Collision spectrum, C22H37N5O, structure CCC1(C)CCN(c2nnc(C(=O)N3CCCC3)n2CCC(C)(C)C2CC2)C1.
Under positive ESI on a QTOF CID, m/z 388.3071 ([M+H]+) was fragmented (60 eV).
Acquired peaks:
123.0308 (7), 194.1043 (3, C8H12N5O+), 207.1247 (100, C10H15N4O+), 225.1351 (4), 278.1987 (16, C14H24N5O+)
Ion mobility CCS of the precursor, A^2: 202.3
